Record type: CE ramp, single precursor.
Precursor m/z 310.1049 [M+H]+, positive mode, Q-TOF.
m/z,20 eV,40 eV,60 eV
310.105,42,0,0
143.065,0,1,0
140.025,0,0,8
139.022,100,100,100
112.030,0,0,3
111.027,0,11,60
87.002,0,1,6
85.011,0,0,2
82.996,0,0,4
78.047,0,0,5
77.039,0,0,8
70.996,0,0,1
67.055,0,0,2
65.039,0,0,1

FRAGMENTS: 139.022 C7H7OS+, 111.027 C6H7S+
FORMULA: C14H19N3OS2
SMILES: Cc1scc(C(=O)NCc2nnc(C(C)(C)C)s2)c1C
